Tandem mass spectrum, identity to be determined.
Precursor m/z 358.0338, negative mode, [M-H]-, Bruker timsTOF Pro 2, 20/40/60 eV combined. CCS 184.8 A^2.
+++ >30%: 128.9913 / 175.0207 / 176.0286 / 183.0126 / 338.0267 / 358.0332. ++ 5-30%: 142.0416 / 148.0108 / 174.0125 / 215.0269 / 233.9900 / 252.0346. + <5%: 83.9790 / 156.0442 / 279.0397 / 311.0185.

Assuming [M-H]-, what neutral mass results? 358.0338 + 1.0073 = 359.0411 Da.
Formula: C16H11ClFN5S, +0.8 ppm, RDBE 13 (one of 132 candidates at 10 ppm).
Peak-by-peak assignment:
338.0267 C16H9ClN5S-, loss of hydrogen fluoride (FH)
215.0269 C9H5N5S-, loss of C7H5ClF
128.9913 C6H3ClF-, loss of C10H7N5S
Fragment-to-structure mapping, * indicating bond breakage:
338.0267 *c1cccc(Cl)c1CNc1nn2cc(-c3cccnc3)nc2s1
215.0269 *Nc1nn2cc(-c3cccnc3)nc2s1
128.9913 *c1c(F)cccc1Cl
Conclusion: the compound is Fc1cccc(Cl)c1CNc1nn2cc(-c3cccnc3)nc2s1, formula C16H11ClFN5S.
